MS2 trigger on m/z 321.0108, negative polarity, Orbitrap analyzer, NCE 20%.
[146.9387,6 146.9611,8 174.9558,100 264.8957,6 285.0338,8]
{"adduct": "[M+Cl]-", "neutral_mass": "286.0412", "candidate_formulas": "C14H10N2O3S (+0.6 ppm), C9H17Cl2N2O2P (+3.2 ppm), C8H11N6O2PS (+4.3 ppm); 24 CHNOPSFCl formulas within 5 ppm", "formula": "C14H10N2O3S"}
